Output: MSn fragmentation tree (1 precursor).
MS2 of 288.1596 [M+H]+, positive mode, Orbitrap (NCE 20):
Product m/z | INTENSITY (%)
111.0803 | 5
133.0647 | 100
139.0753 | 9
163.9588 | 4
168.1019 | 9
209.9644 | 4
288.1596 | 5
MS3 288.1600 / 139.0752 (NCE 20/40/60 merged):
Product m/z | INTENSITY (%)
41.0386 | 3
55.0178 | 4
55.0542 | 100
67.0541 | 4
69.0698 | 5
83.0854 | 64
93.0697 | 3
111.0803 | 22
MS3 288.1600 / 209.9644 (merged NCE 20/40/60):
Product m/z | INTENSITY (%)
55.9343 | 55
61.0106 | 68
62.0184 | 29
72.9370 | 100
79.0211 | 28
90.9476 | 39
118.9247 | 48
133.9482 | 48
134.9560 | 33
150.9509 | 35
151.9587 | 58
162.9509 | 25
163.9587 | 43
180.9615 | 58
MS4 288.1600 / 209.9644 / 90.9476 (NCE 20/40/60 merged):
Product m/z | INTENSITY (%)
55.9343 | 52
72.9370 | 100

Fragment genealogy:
C17H22NO3+, minus C9H11NO gives C8H11O2+
{"formula": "C17H21NO3", "smiles": "O=C(NCc1cccc2c1OCC2)C12CCCC1OCC2"}
